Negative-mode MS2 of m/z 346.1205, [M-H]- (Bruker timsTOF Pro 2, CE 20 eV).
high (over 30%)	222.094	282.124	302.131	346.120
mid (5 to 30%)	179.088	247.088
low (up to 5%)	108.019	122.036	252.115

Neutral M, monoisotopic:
347.1281
Formulas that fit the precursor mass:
C17H18FN3O4 (-1.0 ppm), C11H27FN3O2PS2 (+3.3 ppm), C10H24ClFN5O3P (-3.3 ppm), C17H21ClF3NO (+4.0 ppm), C15H26ClN3S2 (+6.1 ppm); 76 CHNOPSFCl formulas within 10 ppm
Formula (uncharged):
C17H18FN3O4
Structural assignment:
O=C(O)Cn1ccc(NC(=O)C2(c3cccc(F)c3)CCOCC2)n1
